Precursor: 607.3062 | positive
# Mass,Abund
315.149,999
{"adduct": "[2M+Na]+", "formula": "C16H21FN2O2", "instrument": "Bruker timsTOF Pro 2", "collision_energy": "20/40/60 eV combined", "ccs": "229.7"}
